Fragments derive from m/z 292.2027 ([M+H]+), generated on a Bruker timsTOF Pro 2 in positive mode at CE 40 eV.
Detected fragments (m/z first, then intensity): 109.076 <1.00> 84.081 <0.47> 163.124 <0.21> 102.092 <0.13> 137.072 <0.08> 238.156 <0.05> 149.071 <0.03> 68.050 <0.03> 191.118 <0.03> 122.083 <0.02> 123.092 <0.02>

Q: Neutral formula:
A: C16H25N3O2
Q: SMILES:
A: Cc1[nH]nc(C)c1CC(=O)N1CCCC(OCC2CC2)C1
